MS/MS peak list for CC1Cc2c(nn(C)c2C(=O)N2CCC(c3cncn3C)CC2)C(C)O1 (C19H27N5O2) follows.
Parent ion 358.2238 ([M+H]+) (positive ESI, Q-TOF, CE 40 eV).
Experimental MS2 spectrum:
+++ (30-100%):
340.213 [C19H26N5O+], 175.087 [C10H11N2O+], 164.082 [C8H10N3O+], 149.072 [C8H9N2O+], 147.092 [C9H11N2+]
++ (5-30%):
193.098 [C10H13N2O2+], 192.114 [C10H14N3O+], 177.103 [C10H13N2O+]
